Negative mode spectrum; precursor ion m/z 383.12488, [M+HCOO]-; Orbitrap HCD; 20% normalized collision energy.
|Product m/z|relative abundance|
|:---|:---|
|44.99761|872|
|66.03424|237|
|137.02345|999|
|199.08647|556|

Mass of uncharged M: 338.1267
Formula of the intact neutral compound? C19H18N2O4
Precursor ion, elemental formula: C20H19N2O6-
Calculate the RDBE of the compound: 12
Translate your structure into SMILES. Cc1ccccc1NC(=O)NCC#CCOc1ccc2c(c1)OCO2
